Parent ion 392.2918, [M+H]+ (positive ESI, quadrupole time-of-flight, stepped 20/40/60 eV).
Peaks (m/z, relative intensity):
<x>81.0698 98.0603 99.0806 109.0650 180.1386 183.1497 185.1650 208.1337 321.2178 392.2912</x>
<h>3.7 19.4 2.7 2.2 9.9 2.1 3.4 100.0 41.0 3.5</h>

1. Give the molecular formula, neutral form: C22H37N3O3
2. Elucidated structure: O=C(C1CCCCC1C(=O)N1CCN(CC2CCOCC2)CC1)N1CCCC1
3. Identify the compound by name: 1-[(oxan-4-yl)methyl]-4-[2-(pyrrolidine-1-carbonyl)cyclohexanecarbonyl]piperazine
